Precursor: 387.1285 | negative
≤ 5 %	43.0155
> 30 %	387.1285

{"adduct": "[M-H]-", "formula": "C22H20N4OS", "instrument": "Orbitrap ID-X", "collision_energy": "NCE 20%"}
